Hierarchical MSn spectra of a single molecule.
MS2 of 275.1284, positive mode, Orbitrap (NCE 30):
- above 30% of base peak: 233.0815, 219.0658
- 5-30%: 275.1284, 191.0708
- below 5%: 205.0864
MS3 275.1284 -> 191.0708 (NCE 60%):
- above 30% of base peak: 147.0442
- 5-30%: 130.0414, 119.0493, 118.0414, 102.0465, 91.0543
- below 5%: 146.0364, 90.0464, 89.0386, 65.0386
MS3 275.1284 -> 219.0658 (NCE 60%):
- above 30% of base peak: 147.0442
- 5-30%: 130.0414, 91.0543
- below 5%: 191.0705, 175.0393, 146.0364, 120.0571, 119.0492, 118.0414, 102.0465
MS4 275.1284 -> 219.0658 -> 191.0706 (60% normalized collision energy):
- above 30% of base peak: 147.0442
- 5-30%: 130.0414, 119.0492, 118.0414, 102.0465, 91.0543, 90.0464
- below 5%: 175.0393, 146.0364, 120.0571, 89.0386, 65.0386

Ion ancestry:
C16H19O4+ -(C4H8)-> C12H11O4+ -(CO)-> C11H11O3+
Adduct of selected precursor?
[M+H]+
What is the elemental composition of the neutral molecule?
C16H18O4
Chemical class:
Phenylpropanoids and polyketides / Coumarins and derivatives
Propose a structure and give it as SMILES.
C=CC(C)(C)c1cc2cc(OC)c(OC)cc2oc1=O
So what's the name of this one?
Rutacultin
Family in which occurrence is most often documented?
Rutaceae
